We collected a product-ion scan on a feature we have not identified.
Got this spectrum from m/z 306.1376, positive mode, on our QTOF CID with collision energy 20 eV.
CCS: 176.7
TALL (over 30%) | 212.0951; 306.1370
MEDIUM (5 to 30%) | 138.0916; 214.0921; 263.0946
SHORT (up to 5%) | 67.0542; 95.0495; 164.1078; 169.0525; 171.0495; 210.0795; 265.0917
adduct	[M+H]+
precursor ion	C16H21ClN3O+
formula	C16H20ClN3O
rdbe	8
groups	amide; tertiary amine; pyridine; piperazine; aryl chloride
smiles	C1CN(Cc2ccc(Cl)cn2)CCN1C(=O)C1CC=CC1
